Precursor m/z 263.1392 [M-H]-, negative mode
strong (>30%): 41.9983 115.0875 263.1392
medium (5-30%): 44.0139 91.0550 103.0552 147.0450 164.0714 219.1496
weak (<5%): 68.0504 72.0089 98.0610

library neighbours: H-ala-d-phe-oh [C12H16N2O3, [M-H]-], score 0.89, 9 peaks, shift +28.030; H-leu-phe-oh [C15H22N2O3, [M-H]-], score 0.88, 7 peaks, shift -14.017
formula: C14H20N2O3
fragments: 219.1496 C13H19N2O-, 164.0714 C9H10NO2-, 147.0450 C9H7O2-, 115.0875 C5H11N2O-, 103.0552 C8H7-, 91.0550 C7H7-, 44.0139 CH2NO-, 41.9983 CNO-
class: Organic acids and derivatives > Carboxylic acids and derivatives > Amino acids, peptides, and analogues
groups: carboxylic acid; amide; primary amine; benzene ring
smiles: CC(C)C(N)C(=O)NC(Cc1ccccc1)C(=O)O
name: H-val-phe-oh
instrument: Orbitrap ID-X, MSn scans merged into one pseudo-MS2
collision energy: stepped or merged NCE 20/30/40/60
